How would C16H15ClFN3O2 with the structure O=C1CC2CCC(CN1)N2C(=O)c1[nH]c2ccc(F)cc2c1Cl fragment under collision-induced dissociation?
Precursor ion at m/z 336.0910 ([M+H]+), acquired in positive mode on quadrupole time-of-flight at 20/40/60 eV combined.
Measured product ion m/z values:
(195.9964, 100) (C9H4ClFNO+)
(336.0914, 67) (C16H16ClFN3O2+)
(294.0810, 62) (C14H14ClFN3O+)
(168.0015, 53) (C8H4ClFN+)
(82.0653, 50) (C5H8N+)
(140.9905, 48)
(99.0921, 45) (C5H11N2+)
(125.0714, 32) (C6H9N2O+)
(141.1025, 30) (C7H13N2O+)
(123.0918, 29) (C7H11N2+)
(319.0692, 19)
(318.0809, 19) (C16H14ClFN3O+)
(124.0758, 12) (C7H10NO+)
(79.0544, 12) (C6H7+)
(167.0816, 11) (C8H11N2O2+)
